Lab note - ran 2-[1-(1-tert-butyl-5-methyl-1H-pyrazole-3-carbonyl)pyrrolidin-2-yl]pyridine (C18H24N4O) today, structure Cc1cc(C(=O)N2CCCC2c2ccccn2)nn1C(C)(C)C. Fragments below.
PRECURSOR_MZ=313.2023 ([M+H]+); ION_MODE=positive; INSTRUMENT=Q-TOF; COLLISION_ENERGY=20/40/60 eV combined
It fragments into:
0-5%: 70.0653 106.0654 147.0921
5-30%: 80.0496 120.0814 130.0657
30-100%: 109.0399 117.0577 132.0815 149.1080 257.1404 313.2029
CCS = 178.8
